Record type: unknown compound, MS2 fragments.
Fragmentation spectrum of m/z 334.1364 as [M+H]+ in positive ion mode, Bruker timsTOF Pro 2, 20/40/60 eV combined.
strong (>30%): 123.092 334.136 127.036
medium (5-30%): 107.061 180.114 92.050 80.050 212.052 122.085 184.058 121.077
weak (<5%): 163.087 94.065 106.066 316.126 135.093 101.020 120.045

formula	C17H17F2N3O2
smiles	CN(Cc1ccncc1)C(=O)CNC(=O)Cc1c(F)cccc1F
name	2-(2,6-difluorophenyl)-N-({methyl[(pyridin-4-yl)methyl]carbamoyl}methyl)acetamide
